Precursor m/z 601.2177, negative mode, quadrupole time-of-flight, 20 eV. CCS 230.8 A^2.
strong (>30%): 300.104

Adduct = [2M-H]-
Formula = C17H16FNO3
Fragments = 300.104 C17H15FNO3-
